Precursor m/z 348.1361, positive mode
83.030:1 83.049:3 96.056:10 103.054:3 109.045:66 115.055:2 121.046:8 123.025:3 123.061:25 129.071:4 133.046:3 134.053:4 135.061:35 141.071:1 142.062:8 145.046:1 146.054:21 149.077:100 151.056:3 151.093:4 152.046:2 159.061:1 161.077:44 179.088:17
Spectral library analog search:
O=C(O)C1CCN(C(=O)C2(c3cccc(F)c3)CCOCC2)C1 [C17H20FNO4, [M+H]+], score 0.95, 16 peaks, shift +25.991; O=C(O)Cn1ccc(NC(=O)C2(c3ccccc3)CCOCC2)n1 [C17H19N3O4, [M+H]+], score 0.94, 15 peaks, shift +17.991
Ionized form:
[M+H]+
Possible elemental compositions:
C10H15F6N7 (-1.4 ppm), C17H18FN3O4 (+2.0 ppm), C15H23FNO5P (-2.8 ppm), C17H21ClF3NO (+7.0 ppm); 74 CHNOPSFCl formulas within 10 ppm
What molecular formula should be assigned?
C17H18FN3O4
Structure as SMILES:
C(=O)(O)Cn1ccc(NC(=O)C2(c3cccc(F)c3)CCOCC2)n1
Name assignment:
2-{3-[4-(3-fluorophenyl)oxane-4-amido]-1H-pyrazol-1-yl}acetic acid
Instrument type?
Bruker timsTOF Pro 2
Energy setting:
40 eV
CCS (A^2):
184.8
